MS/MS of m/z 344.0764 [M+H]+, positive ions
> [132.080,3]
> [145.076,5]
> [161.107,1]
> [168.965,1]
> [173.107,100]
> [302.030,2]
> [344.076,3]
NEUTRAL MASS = 343.0684
FORMULA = C17H18BrN3
PRECURSOR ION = C17H19BrN3+
FRAGMENTS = 173.107 C11H13N2+; 145.076 C9H9N2+
SMILES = CCCn1c(CNc2ccc(Br)cc2)nc2ccccc21
INSTRUMENT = Orbitrap ID-X
COLLISION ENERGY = NCE 30
